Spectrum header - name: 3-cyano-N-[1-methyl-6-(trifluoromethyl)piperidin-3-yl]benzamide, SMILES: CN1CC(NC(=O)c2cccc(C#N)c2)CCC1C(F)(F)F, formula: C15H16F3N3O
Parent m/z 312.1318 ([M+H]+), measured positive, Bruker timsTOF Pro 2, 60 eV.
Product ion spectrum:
strong (>30%): 166.084 [C7H11F3N+] 138.053 [C5H7F3N+] 102.034 [C7H4N+] 97.089 [C6H11N+] 96.081 [C6H10N+] 82.065 [C5H8N+]
medium (5-30%): 112.037 [C3H5F3N+] 110.022 [C3H3F3N+]
